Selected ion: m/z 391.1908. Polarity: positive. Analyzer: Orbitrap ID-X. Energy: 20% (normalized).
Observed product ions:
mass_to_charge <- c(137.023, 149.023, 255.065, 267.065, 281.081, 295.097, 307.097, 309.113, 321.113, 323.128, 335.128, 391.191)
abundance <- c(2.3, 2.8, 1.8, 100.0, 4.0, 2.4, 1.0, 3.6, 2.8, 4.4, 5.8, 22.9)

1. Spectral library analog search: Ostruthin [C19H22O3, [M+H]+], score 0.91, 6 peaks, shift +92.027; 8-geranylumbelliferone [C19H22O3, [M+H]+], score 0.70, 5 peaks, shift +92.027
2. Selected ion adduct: [M+H]+
3. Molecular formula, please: C25H26O4
4. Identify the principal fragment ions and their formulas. 335.128 C21H19O4+, 323.128 C20H19O4+, 309.113 C19H17O4+, 267.065 C16H11O4+
5. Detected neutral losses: C4H8 (butene) to 335.128, C5H8 (isoprene (C5H8)) to 323.128
6. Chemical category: Phenylpropanoids and polyketides > Isoflavonoids > Isoflav-2-enes
7. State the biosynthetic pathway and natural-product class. Shikimates and Phenylpropanoids; Isoflavonoids; Isoflavones
8. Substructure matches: phenol; benzene ring; prenyl
9. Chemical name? Corylifol A
10. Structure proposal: CC(C)=CCCC(C)=CCc1cc(-c2coc3cc(O)ccc3c2=O)ccc1O
